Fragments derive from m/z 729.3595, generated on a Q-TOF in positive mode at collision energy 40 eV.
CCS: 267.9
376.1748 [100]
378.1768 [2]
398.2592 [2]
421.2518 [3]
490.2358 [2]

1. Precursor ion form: [2M+Na]+
2. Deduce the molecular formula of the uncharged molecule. C19H23N5O2
3. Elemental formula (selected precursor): C38H46N10NaO4+
